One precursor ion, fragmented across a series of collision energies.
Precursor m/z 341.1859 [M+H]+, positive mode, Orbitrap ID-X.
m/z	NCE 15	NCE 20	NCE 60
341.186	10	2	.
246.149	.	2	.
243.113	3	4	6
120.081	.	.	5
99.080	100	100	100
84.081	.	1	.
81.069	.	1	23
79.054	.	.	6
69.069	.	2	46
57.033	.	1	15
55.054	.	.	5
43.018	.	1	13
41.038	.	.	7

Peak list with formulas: 99.080 C6H11O+, 81.069 C6H9+, 69.069 C5H9+, 57.033 C3H5O+, 43.018 C2H3O+. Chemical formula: C20H24N2O3. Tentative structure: CCN(C(=O)c1ccnc(OCC2CCOCC2)c1)c1ccccc1.
